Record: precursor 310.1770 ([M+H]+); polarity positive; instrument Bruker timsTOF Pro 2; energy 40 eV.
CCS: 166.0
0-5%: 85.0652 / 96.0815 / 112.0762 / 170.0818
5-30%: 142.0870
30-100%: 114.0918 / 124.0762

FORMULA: C15H23N3O4
SMILES: O=C1C(O)CCCCN1CC(=O)NCc1oc(CC)nc1C
